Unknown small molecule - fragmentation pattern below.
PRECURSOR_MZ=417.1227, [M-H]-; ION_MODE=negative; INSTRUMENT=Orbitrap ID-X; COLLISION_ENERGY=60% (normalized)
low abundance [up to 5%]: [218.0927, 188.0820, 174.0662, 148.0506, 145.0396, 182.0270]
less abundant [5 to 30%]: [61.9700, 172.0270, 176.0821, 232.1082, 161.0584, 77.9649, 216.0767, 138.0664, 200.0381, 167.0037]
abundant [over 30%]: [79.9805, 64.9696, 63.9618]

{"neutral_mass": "418.1311", "precursor_ion": "C19H21N4O5S-", "fragments": "79.9805 H2NO2S-, 64.9696 HO2S-, 63.9618 O2S-", "formula": "C19H22N4O5S", "rdbe": "11", "groups": "amide; methoxy; sulfonamide; benzene ring; furan; pyrazole", "smiles": "COc1ccccc1CNS(=O)(=O)c1cc(-c2[nH]ncc2C(=O)N(C)C)oc1C", "name": "5-(4-{[(2-METHOXYPHENYL)METHYL]SULFAMOYL}-5-METHYLFURAN-2-YL)-N,N-DIMETHYL-1H-PYRAZOLE-4-CARBOXAMIDE"}
